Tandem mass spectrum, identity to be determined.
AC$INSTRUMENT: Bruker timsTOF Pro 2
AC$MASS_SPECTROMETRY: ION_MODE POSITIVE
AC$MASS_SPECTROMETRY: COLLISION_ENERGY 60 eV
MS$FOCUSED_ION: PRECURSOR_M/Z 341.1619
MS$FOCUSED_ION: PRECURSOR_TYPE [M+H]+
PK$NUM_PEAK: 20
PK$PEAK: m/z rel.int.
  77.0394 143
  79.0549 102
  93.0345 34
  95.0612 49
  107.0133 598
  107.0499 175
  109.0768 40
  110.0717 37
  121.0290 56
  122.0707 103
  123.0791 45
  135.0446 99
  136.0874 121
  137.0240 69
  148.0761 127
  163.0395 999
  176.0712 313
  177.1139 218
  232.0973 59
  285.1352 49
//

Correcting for [M+H]+, the parent compound comes out at 341.1619 - 1.0073 = 340.1546 Da.
Within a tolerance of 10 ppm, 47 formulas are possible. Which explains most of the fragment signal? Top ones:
C16H25N2O4P -1.7 ppm, 100%
C18H20N4O3 +3.2 ppm, 100%
C13H21ClN8O +5.7 ppm, 100%
C12H21N8O2P +6.2 ppm, 100%
C11H17FN10O2 +7.7 ppm, 100%
Coverage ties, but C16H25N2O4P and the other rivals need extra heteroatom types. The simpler C18H20N4O3 is right (+3.2 ppm; RDBE 11).
Fragment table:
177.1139 C9H13N4+, loss of C9H8O3
176.0712 C10H10NO2+, loss of C8H11N3O
163.0395 C9H7O3+, loss of C9H14N4
107.0499 C7H7O+, loss of C11H14N4O2
107.0133 C6H3O2+, loss of C12H18N4O
The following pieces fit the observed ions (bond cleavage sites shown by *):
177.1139 *N1CCN(c2ccnc(C)n2)CC1
163.0395 *C(=O)c1cccc2c1OCCO2
So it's Cc1nccc(N2CCN(C(=O)c3cccc4c3OCCO4)CC2)n1, which fits C18H20N4O3.
